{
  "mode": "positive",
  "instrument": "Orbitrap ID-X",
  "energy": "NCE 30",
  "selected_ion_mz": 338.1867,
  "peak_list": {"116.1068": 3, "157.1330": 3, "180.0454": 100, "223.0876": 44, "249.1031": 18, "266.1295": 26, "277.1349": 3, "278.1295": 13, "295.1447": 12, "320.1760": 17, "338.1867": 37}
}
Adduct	[M+H]+
Formula	C17H24FN3O3
Smiles	CCC(CO)N1CCN(C(=O)c2cc(NC(C)=O)ccc2F)CC1
Name	N-{4-fluoro-3-[4-(1-hydroxybutan-2-yl)piperazine-1-carbonyl]phenyl}acetamide
